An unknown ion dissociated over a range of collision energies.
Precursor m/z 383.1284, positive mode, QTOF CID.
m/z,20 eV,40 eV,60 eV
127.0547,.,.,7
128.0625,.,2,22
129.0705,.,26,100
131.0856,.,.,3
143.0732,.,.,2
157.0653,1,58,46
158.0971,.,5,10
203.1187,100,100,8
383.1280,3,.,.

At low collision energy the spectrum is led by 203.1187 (C12H15N2O+); at high energy, 129.0705 (C10H9+) takes over.
Which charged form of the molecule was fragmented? [M+H]+. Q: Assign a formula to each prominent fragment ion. 203.1187 C12H15N2O+, 157.0653 C11H9O+, 129.0705 C10H9+, 128.0625 C10H8+. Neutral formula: C20H19ClN4O2. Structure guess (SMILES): NC(=O)Cc1cccc2c1CCN(Cc1nc(-c3cccc(Cl)c3)no1)C2. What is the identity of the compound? 2-(2-{[3-(3-chlorophenyl)-1,2,4-oxadiazol-5-yl]methyl}-1,2,3,4-tetrahydroisoquinolin-5-yl)acetamide.
